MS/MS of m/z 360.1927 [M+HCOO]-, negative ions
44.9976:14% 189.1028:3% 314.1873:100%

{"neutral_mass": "315.1947", "formula": "C18H25N3O2", "fragments": "314.1873 C18H24N3O2-; 189.1028 C11H13N2O-", "neutral_losses": "CH2O2 (formic acid from the adduct) to 314.1873", "smiles": "Cc1ccc(NC(=O)NC2CCCCC2)cc1NC(=O)C1CC1", "instrument": "Orbitrap ID-X", "collision_energy": "NCE 20"}
